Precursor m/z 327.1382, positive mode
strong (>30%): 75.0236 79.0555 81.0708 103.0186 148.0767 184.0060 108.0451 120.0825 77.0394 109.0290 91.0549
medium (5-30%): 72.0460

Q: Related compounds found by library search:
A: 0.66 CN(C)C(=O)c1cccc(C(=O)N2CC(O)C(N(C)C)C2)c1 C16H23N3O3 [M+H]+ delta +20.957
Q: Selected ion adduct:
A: [M+H]+
Q: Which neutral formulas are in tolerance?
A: C15H22N2O4S (+2.7 ppm), C15H25ClF2OS (+8.1 ppm), C14H25F2O2PS (+8.7 ppm), C20H22O2S (-9.6 ppm), C11H24FN4O2PS (-9.9 ppm); 54 CHNOPSFCl formulas within 10 ppm
Q: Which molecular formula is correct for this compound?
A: C15H22N2O4S
Q: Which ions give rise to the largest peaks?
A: 81.0708 C6H9+, 79.0555 C6H7+, 75.0236 C6H3+
Q: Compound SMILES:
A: CN(C)C(=O)c1cccc(S(=O)(=O)NC2CCCOCC2)c1
Q: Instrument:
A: Bruker timsTOF Pro 2
Q: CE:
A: 60 eV
Q: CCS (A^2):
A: 171.7
